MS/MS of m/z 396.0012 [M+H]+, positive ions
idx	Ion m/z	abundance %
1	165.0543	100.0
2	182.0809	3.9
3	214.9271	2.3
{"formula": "C15H14BrN3O3S", "precursor_ion": "C15H15BrN3O3S+", "fragments": "182.0809 C9H12NO3+, 165.0543 C9H9O3+", "smiles": "c1(OC)cccc(OC)c1C(=O)NC(=S)Nc1ccc(Br)cn1", "name": "N-[(5-bromopyridin-2-yl)carbamothioyl]-2,6-dimethoxybenzamide", "instrument": "Orbitrap ID-X", "collision_energy": "NCE 20"}
